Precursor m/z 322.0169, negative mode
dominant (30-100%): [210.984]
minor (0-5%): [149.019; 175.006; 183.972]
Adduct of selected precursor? [M-H]-. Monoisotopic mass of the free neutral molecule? 323.0228. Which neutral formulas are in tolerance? C11H10N5O3PS (-0.1 ppm), C7H10ClF4N5OS (+3.4 ppm), C17H6FNO5 (+3.6 ppm), C14H11Cl2N3O2 (+4.2 ppm); 83 CHNOPSFCl formulas within 10 ppm. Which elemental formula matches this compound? C14H11Cl2N3O2. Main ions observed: 210.984 C9H5Cl2N2-. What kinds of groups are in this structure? amide; lactam; benzene ring; pyridine; aryl chloride. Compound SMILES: C1(C(=O)Nc2ccc3c(Cl)ccc(Cl)c3n2)CNC(=O)C1. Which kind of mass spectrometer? Bruker timsTOF Pro 2. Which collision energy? 40 eV. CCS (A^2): 172.9.
